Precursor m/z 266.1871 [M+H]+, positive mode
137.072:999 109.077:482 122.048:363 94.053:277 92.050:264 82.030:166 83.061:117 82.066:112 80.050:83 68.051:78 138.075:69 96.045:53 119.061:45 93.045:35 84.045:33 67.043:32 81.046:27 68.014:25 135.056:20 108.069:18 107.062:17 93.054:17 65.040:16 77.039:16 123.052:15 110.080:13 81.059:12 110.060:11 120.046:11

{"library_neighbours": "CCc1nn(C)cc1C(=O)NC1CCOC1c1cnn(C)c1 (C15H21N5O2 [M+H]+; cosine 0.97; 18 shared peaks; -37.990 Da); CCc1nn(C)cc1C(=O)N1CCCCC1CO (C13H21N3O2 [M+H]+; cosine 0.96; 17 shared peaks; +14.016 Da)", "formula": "C14H23N3O2", "fragments": "137.072 C7H9N2O+; 122.048 C6H6N2O+; 109.077 C6H9N2+; 94.053 C5H6N2+; 92.050 C6H6N+", "rdbe": "5", "groups": "amide, methoxy, piperidine, pyrazole", "smiles": "Cn1cc(C(=O)N2CCC(C)(OC)CC2)c(CC)n1", "instrument": "Bruker timsTOF Pro 2", "collision_energy": "60 eV", "ccs": "165.1"}
